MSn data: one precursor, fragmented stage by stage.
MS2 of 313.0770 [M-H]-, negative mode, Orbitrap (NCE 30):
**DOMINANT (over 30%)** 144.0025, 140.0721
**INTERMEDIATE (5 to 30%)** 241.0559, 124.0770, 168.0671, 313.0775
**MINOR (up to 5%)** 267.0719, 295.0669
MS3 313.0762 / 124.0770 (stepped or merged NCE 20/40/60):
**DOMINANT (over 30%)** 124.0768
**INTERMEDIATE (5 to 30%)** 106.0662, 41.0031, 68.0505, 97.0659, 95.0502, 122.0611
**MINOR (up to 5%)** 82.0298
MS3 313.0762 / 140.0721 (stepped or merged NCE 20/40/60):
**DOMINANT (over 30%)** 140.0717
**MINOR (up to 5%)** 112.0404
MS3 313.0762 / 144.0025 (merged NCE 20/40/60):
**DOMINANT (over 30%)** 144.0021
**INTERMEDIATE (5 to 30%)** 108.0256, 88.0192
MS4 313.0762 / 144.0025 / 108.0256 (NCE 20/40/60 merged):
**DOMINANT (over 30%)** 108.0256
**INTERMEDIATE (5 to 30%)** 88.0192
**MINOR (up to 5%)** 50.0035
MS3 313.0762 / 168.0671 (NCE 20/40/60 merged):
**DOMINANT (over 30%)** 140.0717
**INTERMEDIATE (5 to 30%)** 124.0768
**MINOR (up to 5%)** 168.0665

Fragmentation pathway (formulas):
C14H15ClFN2O3-, minus C7H5ClFNO2 gives C7H10NO-
C14H15ClFN2O3-, minus C7H5ClFNO gives C7H10NO2-
C14H15ClFN2O3-, minus C8H11NO3 gives C6H4ClFN-, minus ClH gives C6H3FN-
C14H15ClFN2O3-, minus C6H5ClFN gives C8H10NO3-
Provide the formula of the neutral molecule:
C14H16ClFN2O3
Write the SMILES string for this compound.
CC1(C(=O)O)CCCN1CC(=O)Nc1ccc(F)cc1Cl
